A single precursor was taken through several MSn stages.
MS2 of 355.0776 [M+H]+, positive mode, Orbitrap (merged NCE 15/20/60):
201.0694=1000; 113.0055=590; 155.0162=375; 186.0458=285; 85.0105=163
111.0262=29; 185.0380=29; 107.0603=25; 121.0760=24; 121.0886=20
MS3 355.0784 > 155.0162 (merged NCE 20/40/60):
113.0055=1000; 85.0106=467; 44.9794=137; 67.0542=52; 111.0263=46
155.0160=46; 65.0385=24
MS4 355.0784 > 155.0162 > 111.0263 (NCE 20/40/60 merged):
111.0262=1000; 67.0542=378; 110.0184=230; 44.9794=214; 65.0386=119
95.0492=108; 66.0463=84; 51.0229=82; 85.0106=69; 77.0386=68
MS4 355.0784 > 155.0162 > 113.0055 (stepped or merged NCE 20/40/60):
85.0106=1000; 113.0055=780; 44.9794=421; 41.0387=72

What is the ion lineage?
C15H19N2O4S2+ -(C8H12N2O2S)-> C7H7O2S+ -(CO2)-> C6H7S+
C15H19N2O4S2+ -(C8H12N2O2S)-> C7H7O2S+ -(C2H2O)-> C5H5OS+
formula	C15H18N2O4S2
smiles	CN(C)c1cccc(S(=O)(=O)NC(CC(=O)O)c2cccs2)c1
